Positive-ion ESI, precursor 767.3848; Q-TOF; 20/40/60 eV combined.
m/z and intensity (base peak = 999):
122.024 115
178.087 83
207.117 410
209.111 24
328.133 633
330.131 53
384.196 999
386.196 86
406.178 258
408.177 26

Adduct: [2M+H]+
Formula: C18H29N3O4S
Smiles: CC(C)COc1ncccc1C(=O)N1CCCC(CN(C)S(C)(=O)=O)C1
